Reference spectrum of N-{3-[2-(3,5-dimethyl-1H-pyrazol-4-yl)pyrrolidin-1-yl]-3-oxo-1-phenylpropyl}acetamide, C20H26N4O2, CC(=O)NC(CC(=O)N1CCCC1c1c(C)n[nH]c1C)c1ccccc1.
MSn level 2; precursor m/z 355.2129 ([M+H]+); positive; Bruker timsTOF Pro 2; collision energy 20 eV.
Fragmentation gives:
70.066, 46 [C4H8N+]
106.066, 6 [C7H8N+]
131.050, 21 [C9H7O+]
148.076, 44 [C9H10NO+]
149.108, 11 [C9H13N2+]
166.134, 40 [C9H16N3+]
190.087, 100 [C11H12NO2+]
192.113, 24 [C10H14N3O+]
200.108, 4 [C13H14NO+]
227.119, 7 [C14H15N2O+]
259.145, 2 [C15H19N2O2+]
296.176, 8 [C18H22N3O+]
355.214, 14 [C20H27N4O2+]
CCS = 182.9
